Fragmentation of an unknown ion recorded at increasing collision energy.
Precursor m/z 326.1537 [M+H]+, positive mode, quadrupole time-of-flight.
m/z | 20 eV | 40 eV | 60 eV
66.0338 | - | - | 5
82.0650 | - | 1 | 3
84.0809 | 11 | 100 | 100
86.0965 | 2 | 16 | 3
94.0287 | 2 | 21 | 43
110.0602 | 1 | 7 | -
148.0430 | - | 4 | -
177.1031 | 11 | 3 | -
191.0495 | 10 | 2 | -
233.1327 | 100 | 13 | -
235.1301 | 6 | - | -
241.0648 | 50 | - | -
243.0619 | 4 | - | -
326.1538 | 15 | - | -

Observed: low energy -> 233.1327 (C10H21N2O2S+) base peak; high energy -> 84.0809 (C5H10N+) base peak.
Question: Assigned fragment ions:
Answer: 241.0648 C10H13N2O3S+, 233.1327 C10H21N2O2S+, 177.1031 C10H13N2O+, 94.0287 C5H4NO+, 86.0965 C5H12N+, 84.0809 C5H10N+
Question: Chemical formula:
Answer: C15H23N3O3S
Question: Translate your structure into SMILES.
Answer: O=C(c1ccc[nH]1)N1CCCC(S(=O)(=O)NC2CCCC2)C1
Question: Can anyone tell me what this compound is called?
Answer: N-cyclopentyl-1-(1H-pyrrole-2-carbonyl)piperidine-3-sulfonamide
